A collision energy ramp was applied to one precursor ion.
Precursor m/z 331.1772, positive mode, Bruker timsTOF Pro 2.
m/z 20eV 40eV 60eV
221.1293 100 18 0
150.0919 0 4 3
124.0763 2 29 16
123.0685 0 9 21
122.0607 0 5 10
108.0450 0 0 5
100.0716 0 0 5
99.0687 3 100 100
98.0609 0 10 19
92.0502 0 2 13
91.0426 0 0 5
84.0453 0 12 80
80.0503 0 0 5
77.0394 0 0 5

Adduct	[M+H]+
Fragments	221.1293 C12H17N2O2+, 124.0763 C7H10NO+, 98.0609 C5H8NO+, 92.0502 C6H6N+, 84.0453 C4H6NO+
Formula	C17H22N4O3
Smiles	COc1cccc(CN2CCOC(C)C2c2nc(C3CC3)no2)n1
Name	(2R,3S)-3-(3-cyclopropyl-1,2,4-oxadiazol-5-yl)-4-[(6-methoxypyridin-2-yl)methyl]-2-methylmorpholine
